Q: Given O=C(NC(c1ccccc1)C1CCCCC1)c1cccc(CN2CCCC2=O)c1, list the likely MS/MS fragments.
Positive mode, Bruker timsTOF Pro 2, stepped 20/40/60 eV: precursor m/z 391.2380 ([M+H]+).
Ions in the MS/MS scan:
(91.055 100) "C7H7+"|(95.086 8) "C7H11+"|(105.071 15) "C8H9+"|
(119.050 20) "C8H7O+"|(173.133 22) "C13H17+"|(202.087 62) "C12H12NO2+"|
(219.113 31) "C12H15N2O2+"|(391.239 10) "C25H31N2O2+"
Ion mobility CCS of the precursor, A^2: 198.9
